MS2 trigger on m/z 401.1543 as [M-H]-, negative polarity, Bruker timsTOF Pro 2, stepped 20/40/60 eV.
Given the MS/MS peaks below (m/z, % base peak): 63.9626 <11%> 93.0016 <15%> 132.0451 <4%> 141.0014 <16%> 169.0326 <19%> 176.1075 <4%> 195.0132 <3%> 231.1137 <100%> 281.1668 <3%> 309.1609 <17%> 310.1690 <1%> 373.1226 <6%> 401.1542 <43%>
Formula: C21H26N2O4S
Smiles: c1cc(CNC(=O)c2ccccc2S(=O)(=O)CC)ccc1C(=O)NC(C)CC
